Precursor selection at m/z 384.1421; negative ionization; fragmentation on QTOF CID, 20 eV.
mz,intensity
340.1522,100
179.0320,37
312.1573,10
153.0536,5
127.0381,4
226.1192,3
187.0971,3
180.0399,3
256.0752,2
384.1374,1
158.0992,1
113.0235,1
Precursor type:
[M-H]-
MONOISOTOPIC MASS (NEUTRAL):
385.1489
Which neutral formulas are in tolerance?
C14H23ClF3N5O2 (+0.4 ppm), C22H21F2NO3 (+1.1 ppm), C19H26Cl2FN3 (+1.5 ppm), C17H20ClN9 (-9.5 ppm); 93 CHNOPSFCl formulas within 10 ppm
From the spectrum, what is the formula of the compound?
C22H21F2NO3
Best-matching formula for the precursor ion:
C22H20F2NO3-
Formula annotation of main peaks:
340.1522 C21H20F2NO-; 312.1573 C20H20F2N-; 179.0320 C10H5F2O-; 153.0536 C9H7F2-; 127.0381 C7H5F2-
Compound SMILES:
O=C(C1CC1c1ccc(F)c(F)c1)N1CCC(C(=O)O)(c2ccccc2)CC1
